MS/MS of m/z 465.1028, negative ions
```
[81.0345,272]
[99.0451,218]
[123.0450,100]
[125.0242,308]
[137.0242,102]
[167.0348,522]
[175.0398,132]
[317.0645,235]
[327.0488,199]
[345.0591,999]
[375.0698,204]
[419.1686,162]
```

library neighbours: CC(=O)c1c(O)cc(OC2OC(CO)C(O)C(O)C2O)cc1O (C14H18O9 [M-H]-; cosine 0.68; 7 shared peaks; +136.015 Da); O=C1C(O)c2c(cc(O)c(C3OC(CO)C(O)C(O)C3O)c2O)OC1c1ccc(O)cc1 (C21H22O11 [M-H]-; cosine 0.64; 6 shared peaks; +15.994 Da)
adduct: [M-H]-
neutral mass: 466.1111
candidate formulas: C21H22O12 (-2.3 ppm), C16H19N8O7P (-2.9 ppm), C19H21ClFN6O3P (+3.3 ppm), C31H15FN2O2 (-3.6 ppm), C24H20F5O2P (-4.4 ppm); 197 CHNOPSFCl formulas within 5 ppm
formula: C21H22O12
instrument: Orbitrap ID-X, MSn scans merged into one pseudo-MS2
collision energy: merged NCE 20/30/40/60
